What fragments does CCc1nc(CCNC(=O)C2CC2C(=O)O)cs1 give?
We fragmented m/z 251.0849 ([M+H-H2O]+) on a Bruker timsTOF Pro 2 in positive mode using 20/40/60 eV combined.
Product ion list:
85.0110 37, 95.0134 2 C5H3O2+, 112.0222 2 C5H6NS+, 125.0302 13 C6H7NS+, 127.0453 4 C6H9NS+, 140.0537 54 C7H10NS+, 251.0854 100 C12H15N2O2S+
